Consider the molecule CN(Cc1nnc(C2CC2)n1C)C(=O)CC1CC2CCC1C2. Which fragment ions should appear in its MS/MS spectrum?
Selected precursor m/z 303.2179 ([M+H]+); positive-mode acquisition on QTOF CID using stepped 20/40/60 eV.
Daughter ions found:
[
303.2187 Th / 100 "C17H27N4O+"
124.0873 Th / 51 "C6H10N3+"
167.1297 Th / 34 "C8H15N4+"
136.0874 Th / 8 "C7H10N3+"
109.1018 Th / 7 "C8H13+"
95.0859 Th / 4 "C7H11+"
67.0549 Th / 3 "C5H7+"
]
Ion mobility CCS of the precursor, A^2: 179.4
